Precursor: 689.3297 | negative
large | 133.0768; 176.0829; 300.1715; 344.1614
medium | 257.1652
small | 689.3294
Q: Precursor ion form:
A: [2M-H]-
Q: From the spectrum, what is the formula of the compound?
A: C18H23N3O4
Q: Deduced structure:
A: NC(=O)N1CCc2ccc(NC(=O)C3(C(=O)O)CCCCCC3)cc21
Q: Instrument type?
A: Bruker timsTOF Pro 2
Q: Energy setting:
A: stepped 20/40/60 eV
Q: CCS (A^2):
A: 270.8
